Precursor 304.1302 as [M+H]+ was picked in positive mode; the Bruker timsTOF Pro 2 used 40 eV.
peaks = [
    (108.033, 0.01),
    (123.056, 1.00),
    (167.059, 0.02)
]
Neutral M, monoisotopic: 303.1219. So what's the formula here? C15H17N3O4. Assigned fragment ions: 123.056 C6H7N2O+. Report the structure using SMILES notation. CCc1cc(C(=O)N(C)c2ccc(OCC(=O)O)cc2)n[nH]1.
